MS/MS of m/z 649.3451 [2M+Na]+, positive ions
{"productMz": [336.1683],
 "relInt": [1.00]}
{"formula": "C18H23N3O2", "instrument": "Bruker timsTOF Pro 2", "collision_energy": "40 eV", "ccs": "265.0"}
